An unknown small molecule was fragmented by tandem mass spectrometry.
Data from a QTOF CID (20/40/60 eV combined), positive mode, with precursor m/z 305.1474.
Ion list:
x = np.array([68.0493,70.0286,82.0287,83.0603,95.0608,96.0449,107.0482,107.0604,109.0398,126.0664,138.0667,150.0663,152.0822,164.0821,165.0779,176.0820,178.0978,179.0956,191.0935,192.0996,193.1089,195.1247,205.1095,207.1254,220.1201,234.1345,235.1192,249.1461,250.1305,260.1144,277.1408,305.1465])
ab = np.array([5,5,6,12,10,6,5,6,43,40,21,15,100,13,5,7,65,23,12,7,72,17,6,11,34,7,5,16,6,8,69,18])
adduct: [M+H]+
formula: C12H16N8O2
smiles: COc1ccnc(N2CCN(C(=O)Cn3cnnn3)CC2)n1
name: 1-[4-(4-methoxypyrimidin-2-yl)piperazin-1-yl]-2-(1H-1,2,3,4-tetrazol-1-yl)ethan-1-one
